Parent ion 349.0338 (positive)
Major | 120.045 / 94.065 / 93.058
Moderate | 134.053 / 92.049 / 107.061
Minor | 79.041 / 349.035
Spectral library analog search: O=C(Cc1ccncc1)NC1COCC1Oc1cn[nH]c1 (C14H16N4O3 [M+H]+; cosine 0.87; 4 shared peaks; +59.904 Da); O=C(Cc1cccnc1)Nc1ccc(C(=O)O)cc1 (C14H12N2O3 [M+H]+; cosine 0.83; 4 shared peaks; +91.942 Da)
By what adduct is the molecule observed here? [M+H]+
Molecular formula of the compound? C16H14BrFN2O
Ion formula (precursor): C16H15BrFN2O+
MS2 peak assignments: 134.053 C9H7F+, 120.045 C7H6NO+, 107.061 C6H7N2+, 94.065 C6H8N+, 92.049 C6H6N+
Which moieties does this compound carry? amide, benzene ring, pyridine, aryl fluoride, aryl bromide
What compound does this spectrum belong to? N-[(1R,2S)-2-(4-bromo-3-fluorophenyl)cyclopropyl]-2-(pyridin-4-yl)acetamide
In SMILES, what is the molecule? O=C(Cc1ccncc1)NC1CC1c1ccc(Br)c(F)c1
Which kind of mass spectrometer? Bruker timsTOF Pro 2
Energy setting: 40 eV
CCS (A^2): 181.9
